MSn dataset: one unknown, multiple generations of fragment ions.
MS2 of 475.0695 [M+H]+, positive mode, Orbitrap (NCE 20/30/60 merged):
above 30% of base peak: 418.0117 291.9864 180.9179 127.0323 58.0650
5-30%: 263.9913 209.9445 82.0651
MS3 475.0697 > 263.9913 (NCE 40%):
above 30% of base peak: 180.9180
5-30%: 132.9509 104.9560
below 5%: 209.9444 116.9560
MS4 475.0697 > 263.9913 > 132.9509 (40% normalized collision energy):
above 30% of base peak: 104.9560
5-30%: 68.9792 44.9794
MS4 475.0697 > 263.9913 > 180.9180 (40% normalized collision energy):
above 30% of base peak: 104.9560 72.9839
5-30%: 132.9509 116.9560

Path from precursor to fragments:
C18H24ClN4O3S3+ -(C9H13N3OS)-> C9H11ClNO2S2+ -(C5H9N)-> C4H2ClO2S2+
1. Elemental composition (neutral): C18H23ClN4O3S3
2. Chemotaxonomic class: Piperidinecarboxylic acids and derivatives
3. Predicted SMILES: CCN1CCc2nc(NC(=O)C3CCN(S(=O)(=O)c4ccc(Cl)s4)CC3)sc2C1
